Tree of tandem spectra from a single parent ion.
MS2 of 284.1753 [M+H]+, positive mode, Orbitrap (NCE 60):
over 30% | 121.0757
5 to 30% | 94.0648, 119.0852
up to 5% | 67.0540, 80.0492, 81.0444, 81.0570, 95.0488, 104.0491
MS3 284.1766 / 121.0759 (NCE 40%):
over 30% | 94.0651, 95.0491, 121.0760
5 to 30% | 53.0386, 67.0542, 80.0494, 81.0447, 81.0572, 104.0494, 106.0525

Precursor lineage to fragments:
C17H22N3O+, minus C10H13NO gives C7H9N2+
Q: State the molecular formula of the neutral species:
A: C17H21N3O
Q: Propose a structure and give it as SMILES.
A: CCc1cccc(CC(=O)NC2CCCc3cn[nH]c32)c1
